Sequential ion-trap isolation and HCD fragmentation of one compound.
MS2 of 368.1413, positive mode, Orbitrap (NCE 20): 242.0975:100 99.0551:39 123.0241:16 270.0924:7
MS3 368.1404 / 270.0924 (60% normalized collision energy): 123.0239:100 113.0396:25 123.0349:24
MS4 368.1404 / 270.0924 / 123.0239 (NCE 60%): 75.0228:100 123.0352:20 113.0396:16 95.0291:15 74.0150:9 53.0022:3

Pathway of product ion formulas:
C20H19FN3O3+, minus C4H6N2O gives C16H13FNO2+, minus C9H9NO gives C7H4FO+
Precursor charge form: [M+H]+. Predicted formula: C20H18FN3O3. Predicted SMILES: Cc1cc(NC(=O)C(Cc2ccccc2)NC(=O)c2cccc(F)c2)no1.
